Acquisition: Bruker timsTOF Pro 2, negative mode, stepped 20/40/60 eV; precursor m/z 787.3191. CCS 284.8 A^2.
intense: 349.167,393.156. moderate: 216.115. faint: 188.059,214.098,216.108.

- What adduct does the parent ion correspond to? [2M-H]-
- What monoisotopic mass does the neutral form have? 394.1641
- So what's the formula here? C21H22N4O4
- What's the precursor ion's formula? C42H43N8O8-
- Annotate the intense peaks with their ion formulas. 393.156 C21H21N4O4-, 349.167 C20H21N4O2-, 216.115 C12H14N3O-
- Which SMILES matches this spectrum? CCCN(CC(=O)Nc1ccccc1C)C(=O)c1ccc2[nH]nc(C(=O)O)c2c1
